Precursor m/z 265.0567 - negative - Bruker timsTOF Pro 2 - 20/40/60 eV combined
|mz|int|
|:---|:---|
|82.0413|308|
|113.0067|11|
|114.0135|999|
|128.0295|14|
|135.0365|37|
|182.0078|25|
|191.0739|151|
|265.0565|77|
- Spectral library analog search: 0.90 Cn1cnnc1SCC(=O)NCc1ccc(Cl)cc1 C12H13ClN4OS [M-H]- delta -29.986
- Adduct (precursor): [M-H]-
- Neutral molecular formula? C11H11FN4OS
- What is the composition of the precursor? C11H10FN4OS-
- Canonical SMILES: Cn1cnnc1SCC(=O)Nc1ccc(F)cc1
